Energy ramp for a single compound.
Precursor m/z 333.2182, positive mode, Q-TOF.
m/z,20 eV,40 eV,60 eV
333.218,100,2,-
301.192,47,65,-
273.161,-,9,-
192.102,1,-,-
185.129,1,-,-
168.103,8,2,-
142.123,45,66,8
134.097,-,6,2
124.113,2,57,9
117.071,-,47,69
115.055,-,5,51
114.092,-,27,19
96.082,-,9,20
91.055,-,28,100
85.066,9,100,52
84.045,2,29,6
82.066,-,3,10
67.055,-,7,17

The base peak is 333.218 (C19H29N2O3+) when the collision energy is low and 91.055 (C7H7+) when it is high.
Q: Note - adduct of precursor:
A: [M+H]+
Q: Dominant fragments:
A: 301.192 C18H25N2O2+, 142.123 C8H16NO+, 124.113 C8H14N+, 117.071 C9H9+, 115.055 C9H7+, 114.092 C6H12NO+, 96.082 C6H10N+, 91.055 C7H7+
Q: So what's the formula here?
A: C19H28N2O3
Q: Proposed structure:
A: O(C)CC(Cc1ccccc1)NC(=O)N1CC(C)OC2(CCC2)C1
